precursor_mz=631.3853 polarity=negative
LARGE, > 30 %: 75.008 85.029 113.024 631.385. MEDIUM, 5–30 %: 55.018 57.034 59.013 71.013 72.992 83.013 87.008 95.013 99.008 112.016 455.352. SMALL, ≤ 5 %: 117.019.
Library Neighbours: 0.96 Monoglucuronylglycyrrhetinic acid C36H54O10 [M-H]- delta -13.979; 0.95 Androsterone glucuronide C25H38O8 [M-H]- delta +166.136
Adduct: [M-H]-
Neutral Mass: 632.3924
Formula: C36H56O9
Fragments: 113.024 C5H5O3-, 95.013 C5H3O2-, 85.029 C4H5O2-, 75.008 C2H3O3-, 57.034 C3H5O-
Diagnostic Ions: 113.024 = hexuronic-acid or hexose ring fragment, 59.013 = acetate or sugar cross-ring ion
Np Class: Terpenoids > Triterpenoids > Oleanane triterpenoids
Smiles: O=C(O)C12CCC(C)(C)CC1C1=CCC3C4(C)CCC(OC5OC(C(=O)O)C(O)C(O)C5O)C(C)(C)C4CCC3(C)C1(C)CC2
Name: Calenduloside E
Instrument: Orbitrap ID-X
Collision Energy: merged NCE 20/60
